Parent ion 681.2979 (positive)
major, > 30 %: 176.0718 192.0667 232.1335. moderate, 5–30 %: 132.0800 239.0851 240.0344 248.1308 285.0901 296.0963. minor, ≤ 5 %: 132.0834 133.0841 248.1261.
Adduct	[2M+H]+
Formula	C16H24N2O4S
Fragments	296.0963 C14H18NO4S+; 285.0901 C12H17N2O4S+; 239.0851 C11H15N2O2S+; 232.1335 C14H18NO2+; 176.0718 C10H10NO2+
Rdbe	6
Groups	ester; aniline nitrogen; sulfonamide; benzene ring
Smiles	CN(C)S(=O)(=O)c1ccc2c(c1)CCN2CC(=O)OC(C)(C)C
Instrument	Bruker timsTOF Pro 2
Collision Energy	60 eV
Ccs	260.6
